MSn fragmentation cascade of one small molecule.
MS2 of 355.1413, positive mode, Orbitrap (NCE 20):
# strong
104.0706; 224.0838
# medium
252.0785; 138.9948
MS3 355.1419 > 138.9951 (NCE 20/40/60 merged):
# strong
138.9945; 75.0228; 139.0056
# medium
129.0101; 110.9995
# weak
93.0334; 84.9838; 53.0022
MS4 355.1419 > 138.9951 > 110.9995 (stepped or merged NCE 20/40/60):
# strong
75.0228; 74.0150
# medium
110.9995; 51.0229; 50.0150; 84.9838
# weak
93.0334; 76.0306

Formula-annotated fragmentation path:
C17H24ClN2O4+ -(C10H20N2O3)-> C7H4ClO+ -(CO)-> C6H4Cl+
Question: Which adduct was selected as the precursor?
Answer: [M+H]+
Question: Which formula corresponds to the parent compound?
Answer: C17H23ClN2O4
Question: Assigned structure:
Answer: COC(=O)CCNC(=O)C(CC(C)C)NC(=O)c1ccc(Cl)cc1
